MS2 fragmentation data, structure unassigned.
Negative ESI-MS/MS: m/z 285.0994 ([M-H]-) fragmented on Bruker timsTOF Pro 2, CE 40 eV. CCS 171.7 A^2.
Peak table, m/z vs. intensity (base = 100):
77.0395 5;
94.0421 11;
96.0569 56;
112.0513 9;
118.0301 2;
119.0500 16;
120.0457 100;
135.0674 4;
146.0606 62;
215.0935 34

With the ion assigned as [M-H]-, the free molecule has mass 285.0994 + 1.0073 = 286.1067.
Filtering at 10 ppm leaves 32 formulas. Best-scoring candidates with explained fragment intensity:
C14H14N4O3 +0.3 ppm, 100%
C9H15ClN8O +3.3 ppm, 100%
C12H11FN8 -8.4 ppm, 100%
C10H10N10O +9.7 ppm, 100%
Product-ion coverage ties C14H14N4O3 with C12H11FN8; formula assigned as C14H14N4O3 (+0.3 ppm, RDBE 10).
Identify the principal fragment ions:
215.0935 C11H11N4O-, loss of C3H2O2
146.0606 C9H8NO-, loss of C5H5N3O2
135.0674 C6H7N4-, loss of C8H6O3
120.0457 C7H6NO-, loss of C7H7N3O2
96.0569 C4H6N3-, loss of C10H7NO3
94.0421 C4H4N3-, loss of C10H9NO3
77.0395 C6H5-, loss of C8H8N4O3
Result: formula C14H14N4O3, SMILES Cc1nnc2n1CCN(C(=O)c1cccc(C(=O)O)c1)C2
